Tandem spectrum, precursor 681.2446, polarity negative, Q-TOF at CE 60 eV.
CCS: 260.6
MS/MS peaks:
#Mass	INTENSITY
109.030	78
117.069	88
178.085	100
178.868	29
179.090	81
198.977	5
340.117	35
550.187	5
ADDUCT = [2M-H]-
NEUTRAL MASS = 341.1263
FORMULA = C19H19NO5
FRAGMENTS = 340.117 C19H18NO5-, 117.069 C9H9-, 109.030 C6H5O2-
RDBE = 11
SMILES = c12ccccc1OCC(C(=O)NC(CC(=O)O)c1cccc(C)c1)O2
